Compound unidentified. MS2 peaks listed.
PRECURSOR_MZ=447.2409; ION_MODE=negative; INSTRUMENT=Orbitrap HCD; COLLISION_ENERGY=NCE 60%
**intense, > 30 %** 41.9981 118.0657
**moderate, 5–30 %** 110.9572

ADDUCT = [M-H]-
NEUTRAL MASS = 448.2474
PRECURSOR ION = C26H31N4O3-
FRAGMENTS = 118.0657 C8H8N-; 41.9981 CNO-
DIAGNOSTIC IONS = 41.9981 = cyanate
FORMULA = C26H32N4O3
RDBE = 13
GROUPS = urea, benzene ring, pyrrolidine
SMILES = CC(NC(=O)N1CC(c2ccccc2)C2COCCC21)c1ccc(NC(=O)NC2CC2)cc1
